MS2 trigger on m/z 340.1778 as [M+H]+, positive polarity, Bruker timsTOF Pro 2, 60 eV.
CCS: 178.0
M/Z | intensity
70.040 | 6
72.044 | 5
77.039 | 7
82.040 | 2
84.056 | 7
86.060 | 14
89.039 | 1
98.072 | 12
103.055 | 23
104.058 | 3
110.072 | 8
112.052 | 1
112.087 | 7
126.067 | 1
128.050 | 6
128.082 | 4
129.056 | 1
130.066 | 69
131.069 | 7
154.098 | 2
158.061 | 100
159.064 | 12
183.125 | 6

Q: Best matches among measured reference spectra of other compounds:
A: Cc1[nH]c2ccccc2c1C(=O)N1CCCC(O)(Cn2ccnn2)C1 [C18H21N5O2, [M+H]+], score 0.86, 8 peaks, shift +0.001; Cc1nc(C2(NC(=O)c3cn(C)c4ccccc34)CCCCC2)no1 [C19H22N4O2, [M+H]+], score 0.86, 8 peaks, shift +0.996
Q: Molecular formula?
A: C18H21N5O2
Q: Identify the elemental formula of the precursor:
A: C18H22N5O2+
Q: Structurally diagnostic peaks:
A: 130.066 = indolylmethyl (quinolinium), 77.039 = phenyl
Q: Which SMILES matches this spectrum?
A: CCn1cnnc1C1CN(C(=O)c2c(C)[nH]c3ccccc23)CCO1
Q: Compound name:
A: 3-[2-(4-ethyl-4H-1,2,4-triazol-3-yl)morpholine-4-carbonyl]-2-methyl-1H-indole
